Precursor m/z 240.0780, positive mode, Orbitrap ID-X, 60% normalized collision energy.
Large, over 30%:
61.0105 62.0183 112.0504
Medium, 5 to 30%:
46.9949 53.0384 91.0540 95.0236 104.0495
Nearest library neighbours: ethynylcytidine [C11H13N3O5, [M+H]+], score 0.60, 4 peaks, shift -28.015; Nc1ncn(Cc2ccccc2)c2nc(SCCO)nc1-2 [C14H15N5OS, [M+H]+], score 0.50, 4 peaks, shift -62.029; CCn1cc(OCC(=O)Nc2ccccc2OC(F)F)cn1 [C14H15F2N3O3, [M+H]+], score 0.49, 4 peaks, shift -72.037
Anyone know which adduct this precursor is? [M+H-H2O]+
Exact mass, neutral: 257.0812
Which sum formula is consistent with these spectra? C10H12FN3O4
Compound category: Nucleoside and nucleotide analogues / Cyclopentyl nucleosides
Structural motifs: alcohol, pyrimidine
Putative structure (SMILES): C1(CO)=C(F)C(n2ccc(N)nc2=O)C(O)C1O
